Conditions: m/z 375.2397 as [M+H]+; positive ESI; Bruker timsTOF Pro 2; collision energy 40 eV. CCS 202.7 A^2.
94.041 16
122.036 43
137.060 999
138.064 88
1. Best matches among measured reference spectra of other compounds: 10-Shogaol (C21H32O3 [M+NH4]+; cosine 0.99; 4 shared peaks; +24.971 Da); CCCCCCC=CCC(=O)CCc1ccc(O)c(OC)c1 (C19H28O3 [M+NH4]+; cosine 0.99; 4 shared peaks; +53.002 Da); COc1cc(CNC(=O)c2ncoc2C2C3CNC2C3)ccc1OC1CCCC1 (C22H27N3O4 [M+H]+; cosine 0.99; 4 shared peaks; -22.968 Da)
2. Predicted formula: C20H30N4O3
3. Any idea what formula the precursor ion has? C20H31N4O3+
4. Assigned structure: CCc1nc(CN2CCN(Cc3ccc(OC(C)C)c(OC)c3)CC2)no1
